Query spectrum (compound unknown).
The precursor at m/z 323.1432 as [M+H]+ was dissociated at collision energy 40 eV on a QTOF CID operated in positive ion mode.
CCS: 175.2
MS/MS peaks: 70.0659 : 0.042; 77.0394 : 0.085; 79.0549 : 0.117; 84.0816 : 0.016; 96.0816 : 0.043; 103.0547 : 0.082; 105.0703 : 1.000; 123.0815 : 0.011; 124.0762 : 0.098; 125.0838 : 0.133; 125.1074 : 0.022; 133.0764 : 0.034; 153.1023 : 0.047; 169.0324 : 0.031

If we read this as [M+H]+, the neutral should be 323.1432 - 1.0073 = 322.1359 Da.
Entry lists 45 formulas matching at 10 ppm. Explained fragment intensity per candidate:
C14H16F2N6O +1.7 ppm, 100%
C16H22N2O3S +2.5 ppm, 100%
C10H23N6O2PS +5.7 ppm, 100%
Tie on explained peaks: C16H22N2O3S vs C14H16F2N6O. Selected C16H22N2O3S at +2.5 ppm, RDBE 7.
Annotated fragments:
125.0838 C7H11NO+, loss of C9H12NO2S
124.0762 C7H10NO+, loss of C9H13NO2S
105.0703 C8H9+, loss of C8H14N2O3S
79.0549 C6H7+, loss of C10H16N2O3S
77.0394 C6H5+, loss of C10H18N2O3S; phenyl
Annotated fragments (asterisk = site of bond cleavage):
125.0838 *C1CCN(CC=C)C1=O
124.0762 *C1CCN(CC=C)C1=O
105.0703 *c1ccc(C)c(C)c1
This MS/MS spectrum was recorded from C=CCN1CCC(N(C)S(=O)(=O)c2ccc(C)c(C)c2)C1=O, which has the formula C16H22N2O3S.
Stereochemistry: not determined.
